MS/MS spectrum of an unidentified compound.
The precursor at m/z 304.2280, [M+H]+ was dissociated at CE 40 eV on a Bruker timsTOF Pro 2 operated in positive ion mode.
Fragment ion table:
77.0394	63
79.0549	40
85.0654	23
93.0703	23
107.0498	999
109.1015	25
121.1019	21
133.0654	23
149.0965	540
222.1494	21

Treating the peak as [M+H]+ leaves a neutral of 304.2280 - 1.0073 = 303.2207 Da.
Note: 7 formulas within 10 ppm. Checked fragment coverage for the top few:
C12H29N7S +0.7 ppm, 7%
C19H29NO2 +2.9 ppm, 100%
C14H30ClN5 +5.8 ppm, 90%
C12H26FN7O +8.0 ppm, 9%
Best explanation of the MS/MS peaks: C19H29NO2 (+2.9 ppm, RDBE 6).
MS2 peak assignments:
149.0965 C10H13O+, loss of C9H17NO
107.0498 C7H7O+, loss of C12H23NO
79.0549 C6H7+, loss of C13H23NO2
77.0394 C6H5+, loss of C13H25NO2; phenyl
Cleavage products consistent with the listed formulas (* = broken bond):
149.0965 *Cc1cccc(OC(C)C)c1
107.0498 *Cc1cccc(O*)c1
77.0394 *c1cccc(*)c1
Solution: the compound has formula C19H29NO2 and SMILES CC(C)Oc1cccc(CNC2CCOC3(CCCC3)C2)c1.
